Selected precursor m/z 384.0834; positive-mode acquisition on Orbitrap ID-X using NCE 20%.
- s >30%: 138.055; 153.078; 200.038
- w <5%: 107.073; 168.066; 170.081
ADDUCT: [M+H]+
NEUTRAL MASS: 383.0751
FORMULA: C16H15F2N3O4S
FRAGMENTS: 200.038 C8H10NO3S+; 153.078 C8H11NO2+; 138.055 C7H8NO2+
SMILES: COc1ccnc(C[S+]([O-])c2nc3ccc(OC(F)F)cc3[nH]2)c1OC
NAME: pantoprazole
